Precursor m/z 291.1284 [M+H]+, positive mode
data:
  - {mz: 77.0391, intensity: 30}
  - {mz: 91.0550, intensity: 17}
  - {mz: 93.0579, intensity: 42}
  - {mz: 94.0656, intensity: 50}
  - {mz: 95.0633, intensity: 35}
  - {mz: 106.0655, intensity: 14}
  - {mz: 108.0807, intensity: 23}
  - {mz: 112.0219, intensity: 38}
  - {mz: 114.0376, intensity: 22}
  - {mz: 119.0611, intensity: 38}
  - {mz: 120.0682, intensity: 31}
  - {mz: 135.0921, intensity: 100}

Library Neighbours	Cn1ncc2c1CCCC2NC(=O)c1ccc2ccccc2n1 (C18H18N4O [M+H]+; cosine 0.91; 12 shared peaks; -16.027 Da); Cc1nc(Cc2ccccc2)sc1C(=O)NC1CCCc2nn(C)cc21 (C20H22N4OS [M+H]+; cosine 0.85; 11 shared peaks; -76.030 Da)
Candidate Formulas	C11H16F6N2 (-2.2 ppm), C14H18N4OS (+3.4 ppm), C6H14F4N8O (-5.3 ppm), C8H18ClF3N6 (-7.7 ppm); 29 CHNOPSFCl formulas within 10 ppm
Formula	C14H18N4OS
Precursor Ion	C14H19N4OS+
Smiles	Cc1nc(C)c(C(=O)NC2CCCc3c2cnn3C)s1
Instrument	Bruker timsTOF Pro 2
Collision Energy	60 eV
